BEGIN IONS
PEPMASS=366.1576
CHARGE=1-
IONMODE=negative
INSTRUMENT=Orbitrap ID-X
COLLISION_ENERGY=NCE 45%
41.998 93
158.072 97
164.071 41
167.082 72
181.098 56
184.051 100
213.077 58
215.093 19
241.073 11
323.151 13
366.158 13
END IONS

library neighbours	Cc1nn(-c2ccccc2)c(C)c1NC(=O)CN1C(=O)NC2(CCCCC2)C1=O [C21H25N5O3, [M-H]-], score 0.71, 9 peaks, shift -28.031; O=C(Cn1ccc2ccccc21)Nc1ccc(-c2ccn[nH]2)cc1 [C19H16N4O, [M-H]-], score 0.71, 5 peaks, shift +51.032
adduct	[M-H]-
formula	C19H21N5O3
diagnostic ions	41.998 = cyanate
smiles	O=C(CN1C(=O)NC2(CCCCC2)C1=O)Nc1cccc(-c2cn[nH]c2)c1
